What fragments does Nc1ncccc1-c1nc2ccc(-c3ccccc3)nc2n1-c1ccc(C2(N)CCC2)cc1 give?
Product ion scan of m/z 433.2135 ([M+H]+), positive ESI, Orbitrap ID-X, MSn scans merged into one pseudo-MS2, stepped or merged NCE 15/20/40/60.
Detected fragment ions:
s (>30%): m/z 388.156 [C25H18N5+], 416.187 [C27H22N5+]
m (5-30%): m/z 246.102 [C16H12N3+], 271.098 [C17H11N4+], 371.129 [C25H15N4+], 433.213 [C27H25N6+]
w (<5%): m/z 129.069 [C10H9+], 169.076, 261.113 [C16H13N4+], 269.107, 282.115, 297.139, 322.134 [C22H16N3+], 346.133, 374.165, 384.137 [C26H16N4+], 399.161 [C27H19N4+], 400.156 [C26H18N5+]
